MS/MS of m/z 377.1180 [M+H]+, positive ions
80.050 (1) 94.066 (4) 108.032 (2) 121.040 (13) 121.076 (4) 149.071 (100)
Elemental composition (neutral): C18H18ClFN4O2. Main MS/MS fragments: 149.071 C8H9N2O+; 121.076 C7H9N2+; 121.040 C6H5N2O+. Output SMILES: c1cc(F)c(Cl)cc1N1CCC(NC(=O)c2cnn3c2CCCC3)C1=O. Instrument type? Bruker timsTOF Pro 2. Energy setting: 60 eV. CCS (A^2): 193.5.
